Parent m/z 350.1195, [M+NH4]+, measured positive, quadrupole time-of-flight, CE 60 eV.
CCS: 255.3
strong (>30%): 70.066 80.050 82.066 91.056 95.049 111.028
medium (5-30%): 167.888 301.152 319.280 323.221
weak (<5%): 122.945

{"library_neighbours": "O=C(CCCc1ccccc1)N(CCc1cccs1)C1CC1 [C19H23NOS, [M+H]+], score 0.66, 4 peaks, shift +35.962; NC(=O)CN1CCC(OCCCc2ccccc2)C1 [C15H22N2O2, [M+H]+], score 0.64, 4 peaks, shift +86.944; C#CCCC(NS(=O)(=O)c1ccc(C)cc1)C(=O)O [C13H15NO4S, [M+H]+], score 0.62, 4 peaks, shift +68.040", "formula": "C13H20N2O4S2", "precursor_ion": "C13H24N3O4S2+", "fragments": "91.056 C7H7+, 82.066 C5H8N+, 80.050 C5H6N+, 70.066 C4H8N+", "name": "N-[2-(N-cyclopropyl-4-methylbenzenesulfonamido)ethyl]methanesulfonamide", "smiles": "Cc1ccc(S(=O)(=O)N(CCNS(C)(=O)=O)C2CC2)cc1"}
